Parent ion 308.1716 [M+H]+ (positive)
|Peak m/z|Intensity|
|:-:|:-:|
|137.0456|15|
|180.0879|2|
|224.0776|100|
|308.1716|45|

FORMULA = C14H21N5O3
FRAGMENTS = 224.0776 C8H10N5O3+; 137.0456 C5H5N4O+
SMILES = CC(C)CC(C)OC(=O)NC(C)c1nnc2c(=O)[nH]ccn12
INSTRUMENT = Orbitrap ID-X
COLLISION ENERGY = NCE 20
